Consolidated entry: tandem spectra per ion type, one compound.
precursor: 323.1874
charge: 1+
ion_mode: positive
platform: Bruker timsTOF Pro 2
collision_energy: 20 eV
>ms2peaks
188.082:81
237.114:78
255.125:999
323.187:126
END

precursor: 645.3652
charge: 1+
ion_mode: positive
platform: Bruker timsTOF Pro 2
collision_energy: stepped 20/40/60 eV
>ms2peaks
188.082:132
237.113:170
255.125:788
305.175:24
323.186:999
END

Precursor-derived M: 322.1801 from 323.1874 as [M+H]+, 322.1790 from 645.3652 as [2M+H]+.
1. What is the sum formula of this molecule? C19H22N4O
2. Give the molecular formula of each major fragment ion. from the [M+H]+ precursor, 255.125 C14H15N4O+; 237.114 C14H13N4+
3. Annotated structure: O=C(Nc1cccc(NC2CCCC2)c1)c1ccnc(C2CC2)n1
